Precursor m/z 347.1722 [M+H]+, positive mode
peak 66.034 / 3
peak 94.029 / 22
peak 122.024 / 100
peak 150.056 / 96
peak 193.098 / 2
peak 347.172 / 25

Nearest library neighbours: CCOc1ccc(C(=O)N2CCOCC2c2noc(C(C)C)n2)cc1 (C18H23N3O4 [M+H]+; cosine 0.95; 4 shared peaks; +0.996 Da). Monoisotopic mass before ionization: 346.1641. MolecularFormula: C17H22N4O4. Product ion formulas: 150.056 C8H8NO2+, 122.024 C6H4NO2+, 94.029 C5H4NO+. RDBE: 9. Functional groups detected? amide, pyridine, morpholine. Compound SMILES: CCOc1ccc(C(=O)N2CCOC(c3nnc(C(C)C)o3)C2)cn1. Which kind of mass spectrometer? Bruker timsTOF Pro 2. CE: 20/40/60 eV combined. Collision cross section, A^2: 186.3.
